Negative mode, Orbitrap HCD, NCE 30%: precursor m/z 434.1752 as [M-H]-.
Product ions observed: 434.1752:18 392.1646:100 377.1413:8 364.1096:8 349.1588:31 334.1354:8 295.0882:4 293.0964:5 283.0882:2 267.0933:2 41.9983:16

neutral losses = C2H2O (ketene) to 392.1646
formula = C21H29N3O5S
groups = amide; methoxy; sulfonamide; benzene ring
name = N-{4-[3-(CYCLOHEPTYLSULFAMOYL)-4-METHOXYPHENYL]-3-ETHYL-1,2-OXAZOL-5-YL}ACETAMIDE
smiles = CCc1noc(NC(C)=O)c1-c1ccc(OC)c(S(=O)(=O)NC2CCCCCC2)c1
